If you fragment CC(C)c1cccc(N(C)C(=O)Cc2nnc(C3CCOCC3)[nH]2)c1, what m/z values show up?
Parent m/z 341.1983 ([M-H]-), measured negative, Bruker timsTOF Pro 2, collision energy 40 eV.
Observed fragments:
166.0986 = 100 C8H12N3O-
284.1779 = 54 C17H22N3O-
192.0782 = 40 C9H10N3O2-
136.0880 = 11 C7H10N3-
254.1663 = 10
165.0909 = 4
162.0672 = 4 C8H8N3O-
242.1302 = 3 C14H16N3O-
148.1127 = 3 C10H14N-
256.1459 = 2 C15H18N3O-
164.0823 = 2 C8H10N3O-
207.1011 = 2 C10H13N3O2-
148.0877 = 2 C8H10N3-
282.1624 = 2 C17H20N3O-
